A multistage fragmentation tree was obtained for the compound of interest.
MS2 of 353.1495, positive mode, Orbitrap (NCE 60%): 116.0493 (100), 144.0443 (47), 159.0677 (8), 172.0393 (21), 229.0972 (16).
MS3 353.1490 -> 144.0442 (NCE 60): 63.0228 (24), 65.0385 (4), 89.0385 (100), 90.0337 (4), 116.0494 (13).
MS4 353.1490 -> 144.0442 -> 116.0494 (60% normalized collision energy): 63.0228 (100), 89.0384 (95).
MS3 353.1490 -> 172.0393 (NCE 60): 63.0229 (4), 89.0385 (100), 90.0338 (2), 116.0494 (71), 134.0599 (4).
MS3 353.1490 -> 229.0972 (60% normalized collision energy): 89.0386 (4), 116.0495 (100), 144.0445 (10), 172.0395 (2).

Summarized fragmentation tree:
C20H21N2O4+ -(C11H15NO3)-> C9H6NO+ -(CO)-> C8H6N+
C20H21N2O4+ -(C10H15NO2)-> C10H6NO2+
C20H21N2O4+ -(C7H8O2)-> C13H13N2O2+
1. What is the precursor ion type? [M+H]+
2. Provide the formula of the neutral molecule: C20H20N2O4
3. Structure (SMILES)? COc1ccccc1OCCN(C)C(=O)c1cc(=O)[nH]c2ccccc12
4. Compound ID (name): N-[2-(2-methoxyphenoxy)ethyl]-N-methyl-2-oxo-1,2-dihydroquinoline-4-carboxamide
